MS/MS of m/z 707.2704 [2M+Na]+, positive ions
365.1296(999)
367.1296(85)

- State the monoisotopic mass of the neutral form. 342.1402
- what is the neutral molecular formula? C19H22N2O2S
- Interpreted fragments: 365.1296 C19H22N2NaO2S+
- Which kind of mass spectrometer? Bruker timsTOF Pro 2
- CE: 20 eV
- CCS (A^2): 264.4
